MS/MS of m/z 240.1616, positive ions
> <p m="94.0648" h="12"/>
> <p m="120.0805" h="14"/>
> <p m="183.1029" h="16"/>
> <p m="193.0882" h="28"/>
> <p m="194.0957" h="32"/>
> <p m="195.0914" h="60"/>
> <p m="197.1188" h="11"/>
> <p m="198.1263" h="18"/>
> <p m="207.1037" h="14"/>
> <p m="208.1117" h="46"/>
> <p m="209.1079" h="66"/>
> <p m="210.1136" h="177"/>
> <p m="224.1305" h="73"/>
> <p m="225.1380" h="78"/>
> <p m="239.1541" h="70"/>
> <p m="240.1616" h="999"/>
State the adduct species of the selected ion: [M]+. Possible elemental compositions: C6H18F2N8 (-0.4 ppm), C16H20N2 (-2.1 ppm). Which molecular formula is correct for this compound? C16H20N2. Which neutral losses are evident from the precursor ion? CH3 (a methyl radical) to 225.1380. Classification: Benzene and substituted derivatives / Biphenyls and derivatives. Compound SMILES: Cc1cc(-c2cc(C)c(N)c(C)c2)cc(C)c1N. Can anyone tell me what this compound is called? 3,3',5,5'-Tetramethylbenzidine. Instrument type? Orbitrap ID-X. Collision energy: merged NCE 20/60.
